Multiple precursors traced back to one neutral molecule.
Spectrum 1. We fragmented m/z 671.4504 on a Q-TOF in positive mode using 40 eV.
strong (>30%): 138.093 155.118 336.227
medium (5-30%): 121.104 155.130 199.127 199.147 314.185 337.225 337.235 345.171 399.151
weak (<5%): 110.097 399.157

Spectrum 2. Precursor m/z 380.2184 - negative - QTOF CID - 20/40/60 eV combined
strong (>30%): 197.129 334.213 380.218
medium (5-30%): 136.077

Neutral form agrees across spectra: 335.2216 from 671.4504 as [2M+H]+; 335.2202 from 380.2184 as [M+HCOO]-.
- Assigned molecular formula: C18H29N3O3
- Assigned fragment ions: from the [2M+H]+ precursor, 138.093 C8H12NO+, 121.104 C9H13+, 110.097 C7H12N+
- What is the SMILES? CC1CC1N1CC(NC(=O)NC2CCCC23CCOCC3)CC1=O
